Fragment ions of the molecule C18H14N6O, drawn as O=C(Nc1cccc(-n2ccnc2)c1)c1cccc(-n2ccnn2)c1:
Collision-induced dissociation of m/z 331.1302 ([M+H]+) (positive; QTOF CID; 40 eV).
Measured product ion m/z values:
tall: [263.106	262.098 [C16H12N3O+]	260.082 [C16H10N3O+]	234.103 [C15H12N3+]	146.060	144.045]
medium: [303.125	242.072 [C16H8N3+]	236.083	235.087	195.068	186.067 [C10H8N3O+]	161.072	159.079	132.068	118.065	116.050	105.034 [C7H5O+]]
